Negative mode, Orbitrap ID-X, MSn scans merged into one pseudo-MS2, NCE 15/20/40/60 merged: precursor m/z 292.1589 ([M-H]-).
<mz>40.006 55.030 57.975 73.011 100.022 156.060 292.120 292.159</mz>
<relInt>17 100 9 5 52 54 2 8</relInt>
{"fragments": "156.060 C6H10N3S-", "formula": "C14H23N5S", "smiles": "CCCc1nsc(N(C)Cc2cc(C(C)(C)C)n[nH]2)n1"}
